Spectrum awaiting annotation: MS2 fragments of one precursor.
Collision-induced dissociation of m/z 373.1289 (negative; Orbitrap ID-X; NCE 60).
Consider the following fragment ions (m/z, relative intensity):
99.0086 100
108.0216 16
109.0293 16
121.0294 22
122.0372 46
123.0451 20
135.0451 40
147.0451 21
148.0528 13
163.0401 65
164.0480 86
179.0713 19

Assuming [M-H]-, what neutral mass results? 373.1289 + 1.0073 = 374.1362 Da.
A 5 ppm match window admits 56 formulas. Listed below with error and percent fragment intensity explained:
C18H24F2O4S -0.4 ppm, 100%
C20H22O7 -1.0 ppm, 100%
C15H23ClN4O5 +1.3 ppm, 100%
C14H23N4O6P +1.8 ppm, 100%
Tie-break: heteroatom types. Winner C20H22O7 (-1.0 ppm, RDBE 10); runner-up C18H24F2O4S needs more element kinds.
Product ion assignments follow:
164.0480 C9H8O3-, loss of C11H13O4
163.0401 C9H7O3-, loss of C11H14O4
135.0451 C8H7O2-, loss of C12H14O5
122.0372 C7H6O2-, loss of C13H15O5
99.0086 C4H3O3-, loss of C16H18O4
These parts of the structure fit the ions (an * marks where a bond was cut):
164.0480 *C(*)(O)Cc1ccc(O)c(OC)c1
99.0086 *C1COC(=O)C1(*)O
What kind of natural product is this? Shikimates and Phenylpropanoids / Lignans / Dibenzylbutyrolactone lignans
Which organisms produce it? Wikstroemia indica, Trachelospermum axillare, Bupleurum salicifolium and 15 more
The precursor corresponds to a C20H22O7 species with structure COc1cc(CC2COC(=O)C2(O)Cc2ccc(O)c(OC)c2)ccc1O.
